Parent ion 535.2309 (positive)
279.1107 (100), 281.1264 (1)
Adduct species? [2M+Na]+
Assigned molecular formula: C15H16N2O2
Which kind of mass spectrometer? Bruker timsTOF Pro 2
Which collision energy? 20 eV
Collision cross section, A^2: 229.4
